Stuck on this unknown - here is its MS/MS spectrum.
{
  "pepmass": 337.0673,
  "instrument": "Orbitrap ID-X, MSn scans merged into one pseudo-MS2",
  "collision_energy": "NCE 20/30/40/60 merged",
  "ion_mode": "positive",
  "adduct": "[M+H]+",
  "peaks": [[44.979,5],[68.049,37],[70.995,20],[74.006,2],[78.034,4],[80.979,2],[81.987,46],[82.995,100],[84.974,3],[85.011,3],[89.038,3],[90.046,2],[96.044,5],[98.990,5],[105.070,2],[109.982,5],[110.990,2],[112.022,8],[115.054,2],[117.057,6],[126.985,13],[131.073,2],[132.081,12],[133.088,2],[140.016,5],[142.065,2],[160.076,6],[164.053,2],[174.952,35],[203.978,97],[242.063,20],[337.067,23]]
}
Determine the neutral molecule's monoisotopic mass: 336.0602. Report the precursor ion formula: C15H17N2O3S2+. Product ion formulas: 242.063 C14H12NOS+, 203.978 C6H6NO3S2+, 174.952 C5H3O3S2+, 82.995 C4H3S+, 81.987 C4H2S+. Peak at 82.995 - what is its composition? C4H3S+. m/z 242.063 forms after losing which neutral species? CH5NO2S. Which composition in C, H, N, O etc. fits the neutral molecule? C15H16N2O3S2. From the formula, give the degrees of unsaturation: 9. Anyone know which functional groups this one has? amide, sulfonamide, benzene ring, thiophene. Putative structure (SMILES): CNS(=O)(=O)c1csc(C(=O)N2CCc3cccc(C)c32)c1.
